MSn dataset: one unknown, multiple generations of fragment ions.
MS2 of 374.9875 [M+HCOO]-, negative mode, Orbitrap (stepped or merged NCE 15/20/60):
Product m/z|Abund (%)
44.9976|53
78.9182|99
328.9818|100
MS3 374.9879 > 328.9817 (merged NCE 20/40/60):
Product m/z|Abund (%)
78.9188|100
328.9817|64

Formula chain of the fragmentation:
C17H12BrO5- -(CH2O2)-> C16H10BrO3-
Formula: C16H11BrO3
Smiles: Cc1oc2ccc(O)cc2c1C(=O)c1ccc(Br)cc1
